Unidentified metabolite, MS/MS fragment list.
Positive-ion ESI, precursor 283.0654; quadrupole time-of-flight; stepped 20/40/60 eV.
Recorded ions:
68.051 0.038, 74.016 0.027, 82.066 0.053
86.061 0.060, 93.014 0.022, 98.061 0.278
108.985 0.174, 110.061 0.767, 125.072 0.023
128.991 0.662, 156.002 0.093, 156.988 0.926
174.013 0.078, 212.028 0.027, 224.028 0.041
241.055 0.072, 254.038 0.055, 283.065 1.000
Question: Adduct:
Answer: [M+H]+
Question: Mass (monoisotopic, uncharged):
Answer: 282.0571
Question: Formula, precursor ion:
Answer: C13H13ClFN2O2+
Question: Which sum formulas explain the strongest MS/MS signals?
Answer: 241.055 C11H11ClFN2O+; 174.013 C7H6ClFNO+; 156.002 C7H4ClFN+; 128.991 C6H3ClF+; 98.061 C5H8NO+; 82.066 C5H8N+; 68.051 C4H6N+
Question: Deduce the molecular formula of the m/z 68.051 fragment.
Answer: C4H6N+
Question: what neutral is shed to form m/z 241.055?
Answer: C2H2O
Question: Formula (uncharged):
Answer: C13H12ClFN2O2
Question: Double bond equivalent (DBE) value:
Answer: 8
Question: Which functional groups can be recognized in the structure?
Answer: amide; benzene ring; aryl fluoride; aryl chloride
Question: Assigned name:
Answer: 4-chloro-N-[(3,5-dimethyl-1,2-oxazol-4-yl)methyl]-3-fluorobenzamide
Question: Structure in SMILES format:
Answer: Cc1noc(C)c1CNC(=O)c1ccc(Cl)c(F)c1
